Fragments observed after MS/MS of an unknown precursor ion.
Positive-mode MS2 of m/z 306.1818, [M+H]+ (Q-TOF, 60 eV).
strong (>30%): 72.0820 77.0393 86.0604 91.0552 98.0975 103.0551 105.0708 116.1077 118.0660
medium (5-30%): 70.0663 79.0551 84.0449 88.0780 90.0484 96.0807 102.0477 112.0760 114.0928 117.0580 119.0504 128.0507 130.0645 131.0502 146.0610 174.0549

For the [M+H]+ case the neutral comes to 306.1818 - 1.0073 = 305.1745 Da.
There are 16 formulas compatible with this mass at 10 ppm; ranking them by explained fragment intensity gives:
C16H23N3O3 +1.9 ppm, 98%
C14H20FN7 -6.2 ppm, 92%
C9H20FN9O2 +7.0 ppm, 66%
C11H21F2N7O -10.0 ppm, 66%
Second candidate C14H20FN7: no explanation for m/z 131.0502. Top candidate C16H23N3O3: C9H7O+.
The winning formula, C16H23N3O3, shows a +1.9 ppm deviation and RDBE 7.
Product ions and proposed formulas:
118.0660 C8H8N+, loss of C8H16N2O3
116.1077 C6H14NO+, loss of C10H10N2O2
103.0551 C8H7+, loss of C8H17N3O3
98.0975 C6H12N+, loss of C10H12N2O3
91.0552 C7H7+, loss of C9H17N3O3; benzyl/tropylium
Suggested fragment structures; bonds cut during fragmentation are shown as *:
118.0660 *NCCc1cccc(*)c1
116.1077 *N1CCCOC(C)C1
103.0551 *CCc1cccc(*)c1
91.0552 *Cc1cccc(*)c1
The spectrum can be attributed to N-[2-(3-carbamoylphenyl)ethyl]-2-methyl-1,4-oxazepane-4-carboxamide, C16H23N3O3, CC1CN(C(=O)NCCc2cccc(C(N)=O)c2)CCCO1.
